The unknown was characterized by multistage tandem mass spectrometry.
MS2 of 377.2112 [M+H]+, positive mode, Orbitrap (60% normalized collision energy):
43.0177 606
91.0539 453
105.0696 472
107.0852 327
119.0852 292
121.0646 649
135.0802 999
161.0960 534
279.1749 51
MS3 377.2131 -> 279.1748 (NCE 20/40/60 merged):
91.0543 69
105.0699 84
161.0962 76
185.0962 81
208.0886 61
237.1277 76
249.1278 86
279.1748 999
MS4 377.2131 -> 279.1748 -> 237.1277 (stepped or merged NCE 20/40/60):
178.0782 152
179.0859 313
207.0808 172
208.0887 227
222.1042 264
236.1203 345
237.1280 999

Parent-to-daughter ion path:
C22H30FO4+ -(C2H7FO3)-> C20H23O+ -(C3H6)-> C17H17O+
Which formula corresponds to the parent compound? C22H29FO4
Can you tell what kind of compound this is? Steroids and steroid derivatives / Pregnane steroids
Known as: fluorometholone
Inferred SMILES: CC(=O)C1(O)CCC2C3CC(C)C4=CC(=O)C=CC4(C)C3(F)C(O)CC21C
